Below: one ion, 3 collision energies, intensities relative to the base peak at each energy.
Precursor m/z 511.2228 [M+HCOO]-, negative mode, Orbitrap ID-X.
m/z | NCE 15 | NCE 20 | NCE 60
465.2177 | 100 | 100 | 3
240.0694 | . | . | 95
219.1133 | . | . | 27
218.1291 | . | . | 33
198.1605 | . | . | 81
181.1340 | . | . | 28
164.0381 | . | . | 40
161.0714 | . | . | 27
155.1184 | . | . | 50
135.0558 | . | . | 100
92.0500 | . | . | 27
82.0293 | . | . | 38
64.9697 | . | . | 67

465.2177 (C22H33N4O5S-) dominates at low energy and 135.0558 (C7H7N2O-) at high energy.
Q: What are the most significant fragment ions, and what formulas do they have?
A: 465.2177 C22H33N4O5S-; 240.0694 C11H14NO3S-; 218.1291 C12H16N3O-; 198.1605 C10H20N3O-; 181.1340 C10H17N2O-; 164.0381 C5H10NO3S-; 155.1184 C8H15N2O-; 135.0558 C7H7N2O-
Q: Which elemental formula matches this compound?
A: C22H34N4O5S
Q: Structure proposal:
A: CCC(C)NC(=O)CN1CCN(C(=O)c2ccc(S(=O)(=O)NCC3CCCO3)cc2)CC1
